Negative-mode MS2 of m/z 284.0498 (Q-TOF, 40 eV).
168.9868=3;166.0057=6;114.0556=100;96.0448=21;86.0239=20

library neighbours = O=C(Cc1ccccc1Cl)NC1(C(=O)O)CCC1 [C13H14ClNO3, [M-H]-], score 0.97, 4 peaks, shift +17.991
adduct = [M-H]-
candidate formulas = C13H13ClFNO3 (+1.0 ppm), C22H7N (-2.7 ppm), C8H16ClN3O4S (+7.3 ppm), C11H13Cl2N5 (+8.0 ppm), C11H12ClF4NO (+9.5 ppm); 40 CHNOPSFCl formulas within 10 ppm
formula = C13H13ClFNO3
smiles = O=C(Cc1c(F)cccc1Cl)NC1(C(=O)O)CCC1
